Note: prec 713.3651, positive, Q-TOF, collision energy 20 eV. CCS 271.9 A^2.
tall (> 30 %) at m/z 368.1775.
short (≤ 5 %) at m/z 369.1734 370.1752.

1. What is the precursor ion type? [2M+Na]+
2. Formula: C19H27N3OS
3. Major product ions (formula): 368.1775 C19H27N3NaOS+
4. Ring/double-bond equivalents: 8
